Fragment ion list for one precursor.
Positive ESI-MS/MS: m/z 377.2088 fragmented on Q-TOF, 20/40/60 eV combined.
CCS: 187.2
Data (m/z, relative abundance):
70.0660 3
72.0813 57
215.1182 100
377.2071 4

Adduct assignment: [M+H]+. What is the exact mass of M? 376.2012. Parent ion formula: C21H25N6O+. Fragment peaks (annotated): 215.1182 C13H15N2O+, 72.0813 C4H10N+, 70.0660 C4H8N+. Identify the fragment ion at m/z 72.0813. C4H10N+. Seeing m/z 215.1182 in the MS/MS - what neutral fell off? C8H10N4. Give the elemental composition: C21H24N6O. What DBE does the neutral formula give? 13. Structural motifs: amide; tertiary amine; nitrile; benzene ring; pyridine; indole. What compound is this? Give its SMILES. CN(C)CCn1cc(C(=O)NCCNc2ncccc2C#N)c2ccccc21.
